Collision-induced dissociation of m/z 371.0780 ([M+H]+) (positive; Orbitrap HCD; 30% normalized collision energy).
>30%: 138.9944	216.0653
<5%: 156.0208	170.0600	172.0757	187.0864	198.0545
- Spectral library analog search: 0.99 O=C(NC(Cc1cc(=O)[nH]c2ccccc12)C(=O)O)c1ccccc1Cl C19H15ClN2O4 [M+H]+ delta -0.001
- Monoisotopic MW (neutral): 370.0720
- Give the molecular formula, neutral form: C19H15ClN2O4
- Precursor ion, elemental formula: C19H16ClN2O4+
- Peak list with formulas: 216.0653 C12H10NO3+; 170.0600 C11H8NO+; 138.9944 C7H4ClO+
- Unsaturation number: 13
- What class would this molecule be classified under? Benzene and substituted derivatives / Benzoic acids and derivatives
- Which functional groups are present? carboxylic acid; amide; benzene ring; pyridine; aryl chloride
- Structure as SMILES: O=C(NC(Cc1cc(=O)[nH]c2ccccc12)C(=O)O)c1ccc(Cl)cc1
- Proper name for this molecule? rebamipide
